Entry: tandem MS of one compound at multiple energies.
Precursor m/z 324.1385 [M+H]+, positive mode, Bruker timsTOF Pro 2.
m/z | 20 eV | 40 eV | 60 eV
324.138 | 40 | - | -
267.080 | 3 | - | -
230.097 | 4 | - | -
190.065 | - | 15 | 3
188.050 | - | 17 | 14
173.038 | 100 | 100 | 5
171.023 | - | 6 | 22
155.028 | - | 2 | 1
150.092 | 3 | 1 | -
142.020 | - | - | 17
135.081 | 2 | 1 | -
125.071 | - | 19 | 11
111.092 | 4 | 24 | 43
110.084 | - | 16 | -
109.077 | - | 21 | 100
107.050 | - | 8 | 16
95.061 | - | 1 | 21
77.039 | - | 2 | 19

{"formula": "C15H21N3O3S", "smiles": "Cc1nn(C)c(C)c1S(=O)(=O)NC(C)COc1ccccc1"}
